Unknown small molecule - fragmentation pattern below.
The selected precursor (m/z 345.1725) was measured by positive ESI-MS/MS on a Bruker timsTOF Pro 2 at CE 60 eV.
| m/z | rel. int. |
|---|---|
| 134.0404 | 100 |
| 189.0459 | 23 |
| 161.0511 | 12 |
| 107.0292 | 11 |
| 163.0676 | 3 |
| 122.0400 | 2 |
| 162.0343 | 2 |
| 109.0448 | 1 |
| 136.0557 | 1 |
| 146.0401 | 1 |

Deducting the [M+H]+ adduct from the precursor gives 345.1725 - 1.0073 = 344.1652 Da.
Considering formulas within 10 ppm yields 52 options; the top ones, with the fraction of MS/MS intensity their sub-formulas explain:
C11H21FN10S -0.9 ppm, 85%
C12H29ClN4O3S +1.0 ppm, 89%
C18H21FN4O2 +1.1 ppm, 99%
C11H18F2N10O +5.6 ppm, 85%
Scoring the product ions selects C18H21FN4O2 (mass error +1.1 ppm, RDBE 10).
Fragment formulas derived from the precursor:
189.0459 C10H6FN2O+, loss of C8H16N2O
163.0676 C9H8FN2+, loss of C9H14N2O2
161.0511 C9H6FN2+, loss of C9H16N2O2
Substructure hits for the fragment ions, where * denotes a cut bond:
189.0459 *C(=O)c1cncn1-c1ccc(F)cc1
163.0676 *c1cncn1-c1ccc(F)cc1
161.0511 *c1cncn1-c1ccc(F)cc1
Note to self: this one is O=C(NCC1CN(C2CC2)CCO1)c1cncn1-c1ccc(F)cc1, C18H21FN4O2.
